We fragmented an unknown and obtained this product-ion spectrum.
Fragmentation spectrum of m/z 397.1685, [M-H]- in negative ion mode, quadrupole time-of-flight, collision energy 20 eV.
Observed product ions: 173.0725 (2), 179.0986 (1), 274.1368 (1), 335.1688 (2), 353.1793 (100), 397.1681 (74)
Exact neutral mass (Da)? 398.1754. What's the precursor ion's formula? C21H22FN4O3-. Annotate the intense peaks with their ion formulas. 353.1793 C20H22FN4O-. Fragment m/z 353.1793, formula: C20H22FN4O-. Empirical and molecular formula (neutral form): C21H23FN4O3. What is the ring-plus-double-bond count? 12. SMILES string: O=C(O)c1ccc(C(=O)NC2(CN3CCN(c4ccc(F)cc4)CC3)CC2)nc1.
